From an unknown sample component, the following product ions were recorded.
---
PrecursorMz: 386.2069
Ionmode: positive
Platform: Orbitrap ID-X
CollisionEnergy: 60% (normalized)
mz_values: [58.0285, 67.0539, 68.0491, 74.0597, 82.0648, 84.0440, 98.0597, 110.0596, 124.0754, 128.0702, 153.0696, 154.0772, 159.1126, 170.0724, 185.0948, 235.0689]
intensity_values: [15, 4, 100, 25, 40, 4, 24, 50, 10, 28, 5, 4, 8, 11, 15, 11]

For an [M+H]+ ion, the uncharged species has mass 386.2069 - 1.0073 = 385.1996 Da.
5 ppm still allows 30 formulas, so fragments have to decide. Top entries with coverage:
C15H28N7O3P +1.3 ppm, 99%
C21H27N3O4 -1.4 ppm, 97%
C14H24FN9O3 +2.6 ppm, 99%
Coverage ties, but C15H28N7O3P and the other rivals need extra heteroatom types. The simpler C21H27N3O4 is right (-1.4 ppm; RDBE 10).
Can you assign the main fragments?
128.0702 C6H10NO2+, loss of C15H18N2O2
110.0596 C6H8NO+, loss of C15H20N2O3
82.0648 C5H8N+, loss of C16H20N2O4
74.0597 C3H8NO+, loss of C18H20N2O3
68.0491 C4H6N+, loss of C17H22N2O4
Which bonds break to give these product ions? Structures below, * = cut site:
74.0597 *CC(=O)NC
Note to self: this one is CNC(=O)CC1CN(C(=O)NCCc2ccc(OC)c3ccccc23)CC1O, C21H27N3O4.
Be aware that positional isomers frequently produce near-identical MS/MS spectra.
